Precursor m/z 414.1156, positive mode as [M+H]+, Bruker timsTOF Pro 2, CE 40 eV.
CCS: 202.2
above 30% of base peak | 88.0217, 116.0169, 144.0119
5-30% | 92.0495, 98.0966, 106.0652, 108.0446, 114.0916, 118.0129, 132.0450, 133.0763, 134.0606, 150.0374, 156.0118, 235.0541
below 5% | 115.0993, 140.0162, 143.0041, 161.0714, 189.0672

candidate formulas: C17H23N3O5S2 (+1.0 ppm), C15H28NO6PS2 (-3.0 ppm), C23H18F3NOS (+5.3 ppm), C13H27Cl2F2N3O3S (-8.5 ppm); 192 CHNOPSFCl formulas within 10 ppm
formula: C17H23N3O5S2
fragments: 235.0541 C11H11N2O2S+, 156.0118 C6H6NO2S+, 144.0119 C5H6NO2S+, 134.0606 C8H8NO+, 132.0450 C8H6NO+, 116.0169 C4H6NOS+, 106.0652 C7H8N+, 88.0217 C3H6NS+
groups: amide; lactam; sulfonamide; thioether; benzene ring; morpholine
smiles: CC1CN(S(=O)(=O)c2ccc(NC(=O)CN3CSCC3=O)cc2)CC(C)O1
